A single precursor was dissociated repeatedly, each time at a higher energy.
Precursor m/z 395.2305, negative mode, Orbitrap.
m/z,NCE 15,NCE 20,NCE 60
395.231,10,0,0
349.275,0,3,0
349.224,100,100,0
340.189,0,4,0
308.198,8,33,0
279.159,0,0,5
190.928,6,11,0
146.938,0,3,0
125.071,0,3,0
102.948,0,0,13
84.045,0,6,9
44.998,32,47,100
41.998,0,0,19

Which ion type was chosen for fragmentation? [M+HCOO]-
Which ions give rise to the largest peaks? 349.224 C18H29N4O3-, 308.198 C16H26N3O3-, 41.998 CNO-
Based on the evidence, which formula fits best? C18H30N4O3
Deduced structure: CCc1onc(C)c1NC(=O)NCC1(N2CCOCC2)CCCCC1
